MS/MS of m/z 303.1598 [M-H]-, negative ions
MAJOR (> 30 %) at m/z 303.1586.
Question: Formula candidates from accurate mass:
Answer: C18H24O4 (-1.3 ppm), C12H25N4O3P (+2.1 ppm), C19H25FS (+3.2 ppm), C9H18F2N10 (-4.3 ppm), C9H23F3N6S (+4.5 ppm); 11 CHNOPSFCl formulas within 5 ppm
Question: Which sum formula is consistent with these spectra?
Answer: C18H24O4
Question: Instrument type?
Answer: Orbitrap ID-X
Question: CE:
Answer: 20% (normalized)
